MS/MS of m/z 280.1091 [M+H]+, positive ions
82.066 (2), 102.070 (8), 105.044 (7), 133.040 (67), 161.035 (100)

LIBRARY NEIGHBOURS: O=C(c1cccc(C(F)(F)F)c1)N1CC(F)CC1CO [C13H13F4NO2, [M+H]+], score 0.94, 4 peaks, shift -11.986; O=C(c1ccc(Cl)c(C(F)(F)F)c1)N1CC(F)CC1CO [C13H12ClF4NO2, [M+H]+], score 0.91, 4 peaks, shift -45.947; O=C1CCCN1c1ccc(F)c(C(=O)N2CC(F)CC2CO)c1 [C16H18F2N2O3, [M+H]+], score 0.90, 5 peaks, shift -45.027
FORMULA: C13H14FN3O3
PRECURSOR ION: C13H15FN3O3+
FRAGMENTS: 161.035 C8H5N2O2+; 133.040 C7H5N2O+; 105.044 C6H5N2+; 102.070 C5H9FN+
SMILES: O=C(c1ccc2[nH]c(=O)[nH]c2c1)N1CC(F)CC1CO
INSTRUMENT: Bruker timsTOF Pro 2
COLLISION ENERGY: 40 eV
CCS: 235.2
